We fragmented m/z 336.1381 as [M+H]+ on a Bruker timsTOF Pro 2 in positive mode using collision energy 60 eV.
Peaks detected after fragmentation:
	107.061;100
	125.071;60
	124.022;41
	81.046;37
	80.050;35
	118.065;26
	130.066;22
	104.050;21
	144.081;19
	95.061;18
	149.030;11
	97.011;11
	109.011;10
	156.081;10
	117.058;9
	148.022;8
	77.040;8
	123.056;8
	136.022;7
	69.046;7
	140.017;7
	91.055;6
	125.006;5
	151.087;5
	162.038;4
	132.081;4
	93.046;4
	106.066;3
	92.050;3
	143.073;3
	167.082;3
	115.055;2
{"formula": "C16H21N3O3S", "groups": "aniline nitrogen; benzene ring; morpholine; pyrazole", "smiles": "CCS(=O)(=O)c1ccccc1N1CCOC(Cn2cccn2)C1"}
